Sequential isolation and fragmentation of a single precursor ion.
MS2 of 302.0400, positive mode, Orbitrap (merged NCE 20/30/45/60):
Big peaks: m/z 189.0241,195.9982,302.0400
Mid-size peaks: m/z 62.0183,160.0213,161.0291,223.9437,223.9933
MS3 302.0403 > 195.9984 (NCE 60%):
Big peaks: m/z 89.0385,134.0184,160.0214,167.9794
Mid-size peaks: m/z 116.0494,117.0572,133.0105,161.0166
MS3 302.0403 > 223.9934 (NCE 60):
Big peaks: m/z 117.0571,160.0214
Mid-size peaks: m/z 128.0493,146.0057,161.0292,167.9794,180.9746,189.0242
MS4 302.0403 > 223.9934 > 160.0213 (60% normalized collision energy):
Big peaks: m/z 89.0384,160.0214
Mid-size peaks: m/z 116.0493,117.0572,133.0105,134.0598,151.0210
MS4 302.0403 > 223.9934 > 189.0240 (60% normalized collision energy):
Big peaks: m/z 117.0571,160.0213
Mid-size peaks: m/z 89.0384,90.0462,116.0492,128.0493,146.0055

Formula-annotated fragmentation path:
C16H13ClNOS+ -(C7H6O)-> C9H7ClNS+
C16H13ClNOS+ -(C6H6)-> C10H7ClNOS+ -(CHClO)-> C9H6NS+
C16H13ClNOS+ -(C6H6)-> C10H7ClNOS+ -(Cl)-> C10H7NOS+
Adduct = [M+H]+
Formula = C16H12ClNOS
Smiles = c1ccc2c(c1)c(Cl)c(Sc1ccccc1)c(=O)n2C
Name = 4-chloro-1-methyl-3-(phenylsulfanyl)-2(1H)-quinolinone
